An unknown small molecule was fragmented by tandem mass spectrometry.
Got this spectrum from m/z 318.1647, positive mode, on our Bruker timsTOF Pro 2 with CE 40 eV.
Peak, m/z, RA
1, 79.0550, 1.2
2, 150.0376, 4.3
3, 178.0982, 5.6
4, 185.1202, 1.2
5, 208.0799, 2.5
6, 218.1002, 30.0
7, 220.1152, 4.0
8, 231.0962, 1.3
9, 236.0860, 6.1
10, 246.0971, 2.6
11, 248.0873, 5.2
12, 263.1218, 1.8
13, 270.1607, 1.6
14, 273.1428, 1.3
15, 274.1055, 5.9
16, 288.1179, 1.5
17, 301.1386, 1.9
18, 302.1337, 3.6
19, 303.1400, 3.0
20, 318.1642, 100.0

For [M+H]+ the neutral molecule weighs 318.1647 - 1.0073 = 317.1574.
Got 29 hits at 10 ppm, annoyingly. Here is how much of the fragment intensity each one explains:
C17H23N3OS +3.9 ppm, 100%
C14H21F2N3O3 +7.3 ppm, 92%
C10H20FN9S +8.8 ppm, 91%
The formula C17H23N3OS best accounts for the observed fragments, at +3.9 ppm and RDBE 8.
Proposed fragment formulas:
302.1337 C16H20N3OS+, loss of CH4
248.0873 C12H14N3OS+, loss of C5H10
236.0860 C11H14N3OS+, loss of C6H10
150.0376 C8H8NS+, loss of C9H16N2O
On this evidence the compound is 4-(4-cyclohexyl-1,3-thiazol-2-yl)-5,6-diethyl-2,3-dihydropyridazin-3-one (C17H23N3OS), SMILES CCc1n[nH]c(=O)c(-c2nc(C3CCCCC3)cs2)c1CC.
